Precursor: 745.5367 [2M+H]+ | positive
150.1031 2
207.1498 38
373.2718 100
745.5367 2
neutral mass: 372.2638
formula: C20H32N6O
smiles: CC(C)CCn1ncc(C(=O)NC(C)c2nnc3n2CCCC3)c1C(C)C
instrument: Bruker timsTOF Pro 2
collision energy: 20/40/60 eV combined
ccs: 285.3
